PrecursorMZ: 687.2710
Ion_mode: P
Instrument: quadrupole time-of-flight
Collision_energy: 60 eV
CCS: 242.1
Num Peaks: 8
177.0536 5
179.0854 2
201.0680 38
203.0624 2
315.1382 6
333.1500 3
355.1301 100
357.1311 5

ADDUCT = [2M+Na]+
FORMULA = C14H24N2O5S
FRAGMENTS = 355.1301 C14H24N2NaO5S+; 177.0536 C10H9O3+
GROUPS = carboxylic acid; amide; sulfonamide
SMILES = CS(=O)(=O)N1CCCN(C(=O)C2CCCC(C(=O)O)C2)CC1
